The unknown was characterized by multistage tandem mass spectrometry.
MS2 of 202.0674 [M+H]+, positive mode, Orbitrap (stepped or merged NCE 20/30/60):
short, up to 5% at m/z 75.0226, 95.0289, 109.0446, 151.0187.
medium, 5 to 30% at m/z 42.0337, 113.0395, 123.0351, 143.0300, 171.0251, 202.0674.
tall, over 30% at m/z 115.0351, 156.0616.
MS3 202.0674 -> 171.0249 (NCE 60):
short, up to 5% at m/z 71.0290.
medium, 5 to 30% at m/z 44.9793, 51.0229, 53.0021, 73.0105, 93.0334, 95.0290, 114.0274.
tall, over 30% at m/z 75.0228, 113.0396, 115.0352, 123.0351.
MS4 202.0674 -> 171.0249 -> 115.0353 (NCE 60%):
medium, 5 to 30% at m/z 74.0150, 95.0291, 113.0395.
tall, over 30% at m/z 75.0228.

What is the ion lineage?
C9H10F2NO2+ -(CH5N)-> C8H5F2O2+ -(C2O2)-> C6H5F2+
Neutral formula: C9H9F2NO2. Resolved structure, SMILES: O=C(O)C(NC)c1cc(F)ccc1F. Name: 2-(2,5-difluorophenyl)-2-(methylamino)acetic acid.
